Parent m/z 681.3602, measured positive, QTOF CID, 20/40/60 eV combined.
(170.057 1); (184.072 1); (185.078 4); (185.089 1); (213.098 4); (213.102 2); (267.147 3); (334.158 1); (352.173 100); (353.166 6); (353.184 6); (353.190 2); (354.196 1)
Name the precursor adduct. [2M+Na]+
Which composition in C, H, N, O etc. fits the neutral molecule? C17H23N5O2
Give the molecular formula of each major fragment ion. 267.147 C15H20N2NaO+
Rings/DBs: 9
Substructures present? amide, alcohol, tertiary amine, benzene ring, pyrrolidine
Output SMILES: Cc1cccc(CNC(=O)CN2CCC(O)(Cn3ccnn3)C2)c1
